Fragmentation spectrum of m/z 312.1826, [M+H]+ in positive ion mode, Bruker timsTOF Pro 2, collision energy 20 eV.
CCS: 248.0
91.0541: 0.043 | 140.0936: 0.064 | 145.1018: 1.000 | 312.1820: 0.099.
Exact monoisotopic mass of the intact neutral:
311.1746
Possible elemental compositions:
C17H21N5O (+2.3 ppm), C12H21F4N5 (+6.5 ppm), C10H26N5O4P (+9.9 ppm); 21 CHNOPSFCl formulas within 10 ppm
Formula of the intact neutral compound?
C17H21N5O
Major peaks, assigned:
145.1018 C11H13+, 140.0936 C5H10N5+, 91.0541 C7H7+
Structure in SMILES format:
O=C(N1CCC(c2nn[nH]n2)C1)C1(c2ccccc2)CCCC1
Identity:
5-[1-(1-phenylcyclopentanecarbonyl)pyrrolidin-3-yl]-2H-1,2,3,4-tetrazole
